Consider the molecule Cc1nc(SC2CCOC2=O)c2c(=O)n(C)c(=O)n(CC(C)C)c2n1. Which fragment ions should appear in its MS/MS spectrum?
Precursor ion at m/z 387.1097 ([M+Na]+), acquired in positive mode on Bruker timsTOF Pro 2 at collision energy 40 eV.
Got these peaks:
> 30 %: 271.1171 | 5–30 %: 99.0914; 159.0818; 187.0484; 215.0544; 215.0616 | ≤ 5 %: 67.0546; 125.0155; 161.0954; 185.0378; 196.0737; 249.0985; 272.1141; 387.1091
